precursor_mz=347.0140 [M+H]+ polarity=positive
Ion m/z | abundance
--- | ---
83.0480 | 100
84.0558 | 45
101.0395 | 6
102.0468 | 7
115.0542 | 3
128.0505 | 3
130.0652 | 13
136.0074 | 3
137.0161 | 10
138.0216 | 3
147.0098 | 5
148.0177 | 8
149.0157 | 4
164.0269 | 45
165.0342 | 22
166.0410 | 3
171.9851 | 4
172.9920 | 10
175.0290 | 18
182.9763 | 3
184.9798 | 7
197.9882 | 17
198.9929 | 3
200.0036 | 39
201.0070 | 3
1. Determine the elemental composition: C12H12Cl2N4O2S
2. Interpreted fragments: 164.0269 C9H7ClN+, 130.0652 C9H8N+, 84.0558 C3H6N3+
3. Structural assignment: Cn1nncc1S(=O)(=O)N1CCc2cc(Cl)cc(Cl)c2C1
4. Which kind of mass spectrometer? Bruker timsTOF Pro 2
5. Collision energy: 60 eV
6. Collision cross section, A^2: 171.8
